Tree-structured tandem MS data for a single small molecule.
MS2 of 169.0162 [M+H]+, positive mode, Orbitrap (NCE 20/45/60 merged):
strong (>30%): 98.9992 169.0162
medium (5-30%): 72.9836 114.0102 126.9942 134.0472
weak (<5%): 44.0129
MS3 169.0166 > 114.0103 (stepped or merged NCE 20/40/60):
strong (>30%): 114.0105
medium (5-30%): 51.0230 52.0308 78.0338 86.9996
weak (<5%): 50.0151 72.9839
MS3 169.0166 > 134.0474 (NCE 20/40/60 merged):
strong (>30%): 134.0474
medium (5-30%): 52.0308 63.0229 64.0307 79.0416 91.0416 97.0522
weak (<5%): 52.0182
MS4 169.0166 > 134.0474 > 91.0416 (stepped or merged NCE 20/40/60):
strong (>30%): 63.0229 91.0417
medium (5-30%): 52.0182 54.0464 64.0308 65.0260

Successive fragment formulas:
C7H6ClN2O+ -(C2HNO)-> C5H5ClN+
C7H6ClN2O+ -(Cl)-> C7H6N2O+ -(CHNO)-> C6H5N+
Which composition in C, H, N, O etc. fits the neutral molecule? C7H5ClN2O
Structure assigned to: Zoxazolamine
Please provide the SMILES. Nc1nc2cc(Cl)ccc2o1
